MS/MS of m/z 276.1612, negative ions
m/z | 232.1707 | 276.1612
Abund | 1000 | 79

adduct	[M-H]-
candidate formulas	C9H23N7OS (0.0 ppm), C13H24FNO4 (-1.7 ppm), C16H23NO3 (+2.5 ppm), C14H25F2NS (+3.2 ppm)
formula	C16H23NO3
smiles	CC(C)C(NC(=O)c1ccc(C(C)(C)C)cc1)C(=O)O
instrument	Orbitrap ID-X
collision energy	NCE 45%
